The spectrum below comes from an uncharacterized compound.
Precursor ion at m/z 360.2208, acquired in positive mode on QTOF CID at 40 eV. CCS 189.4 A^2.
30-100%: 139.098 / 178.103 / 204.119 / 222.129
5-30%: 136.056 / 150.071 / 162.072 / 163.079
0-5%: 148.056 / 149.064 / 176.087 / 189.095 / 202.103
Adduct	[M+H]+
Formula	C19H26FN5O
Smiles	c1cc(NC(C)c2cc(F)ccc2N2CCC(O)CC2)nc(N(C)C)n1
Name	1-[2-(1-{[2-(dimethylamino)pyrimidin-4-yl]amino}ethyl)-4-fluorophenyl]piperidin-4-ol
